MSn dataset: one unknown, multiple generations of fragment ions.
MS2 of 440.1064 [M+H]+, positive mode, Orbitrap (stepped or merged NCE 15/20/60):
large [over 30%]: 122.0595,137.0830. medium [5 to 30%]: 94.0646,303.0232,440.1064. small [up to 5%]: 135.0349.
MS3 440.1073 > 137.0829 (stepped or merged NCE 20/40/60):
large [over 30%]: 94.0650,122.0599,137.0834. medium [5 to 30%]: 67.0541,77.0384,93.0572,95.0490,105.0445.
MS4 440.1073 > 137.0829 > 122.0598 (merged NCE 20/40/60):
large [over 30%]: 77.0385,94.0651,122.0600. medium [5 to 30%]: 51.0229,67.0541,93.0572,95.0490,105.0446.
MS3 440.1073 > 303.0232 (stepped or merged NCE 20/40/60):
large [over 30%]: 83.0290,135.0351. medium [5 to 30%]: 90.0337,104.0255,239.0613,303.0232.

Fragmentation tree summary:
C22H19FN3O4S+ -(C14H8FN2O3S)-> C8H11NO+ -(CH3)-> C7H8NO+
C22H19FN3O4S+ -(C8H11NO)-> C14H8FN2O3S+
formula: C22H18FN3O4S
smiles: COc1ccc(C)cc1NS(=O)(=O)c1ccccc1-c1nc(-c2ccc(F)cc2)no1
name: 2-[3-(4-FLUOROPHENYL)-1,2,4-OXADIAZOL-5-YL]-N-(2-METHOXY-5-METHYLPHENYL)BENZENE-1-SULFONAMIDE
